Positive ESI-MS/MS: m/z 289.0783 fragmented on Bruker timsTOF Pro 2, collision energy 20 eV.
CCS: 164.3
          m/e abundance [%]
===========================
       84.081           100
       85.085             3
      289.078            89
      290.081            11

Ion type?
[M+H]+
Formula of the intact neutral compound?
C12H17ClN2O2S
Annotate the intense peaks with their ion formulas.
84.081 C5H10N+
What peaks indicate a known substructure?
84.081 = tetrahydropyridinium (piperidine type)
Top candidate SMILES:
Cc1ccc(S(=O)(=O)NC2CCNCC2)c(Cl)c1
Chemical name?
2-chloro-4-methyl-N-(piperidin-4-yl)benzene-1-sulfonamide
